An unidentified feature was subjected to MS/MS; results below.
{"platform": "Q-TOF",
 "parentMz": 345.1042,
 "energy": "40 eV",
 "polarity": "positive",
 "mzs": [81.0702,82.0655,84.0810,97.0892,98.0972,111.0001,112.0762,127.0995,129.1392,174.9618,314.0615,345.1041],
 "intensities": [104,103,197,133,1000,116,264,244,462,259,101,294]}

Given [M+H]+, one obtains M = 345.1042 - 1.0073 = 344.0969 Da.
Taking C15H21ClN2O3S from the 95 candidates at 10 ppm (+2.3 ppm error, RDBE 6).
Proposed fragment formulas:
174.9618 C6H4ClO2S+, loss of C9H18N2O
129.1392 C7H17N2+, loss of C8H5ClO3S
127.0995 C7H13NO+, loss of C8H9ClNO2S
112.0762 C6H10NO+, loss of C9H12ClNO2S
111.0001 C6H4Cl+, loss of C9H18N2O3S
98.0972 C6H12N+, loss of C9H10ClNO3S
97.0892 C6H11N+, loss of C9H11ClNO3S
84.0810 C5H10N+, loss of C10H12ClNO3S; tetrahydropyridinium (piperidine type)
81.0702 C6H9+, loss of C9H13ClN2O3S
Fragment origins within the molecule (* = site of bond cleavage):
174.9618 *S(=O)(=O)c1ccc(Cl)cc1
129.1392 *N1CCCC(CNC)C1
112.0762 *C(=O)N1CCCC(*)C1
111.0001 *c1ccc(Cl)cc1
Assigned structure c1cc(S(=O)(=O)CC(=O)N2CCCC(CNC)C2)ccc1Cl; molecular formula C15H21ClN2O3S.
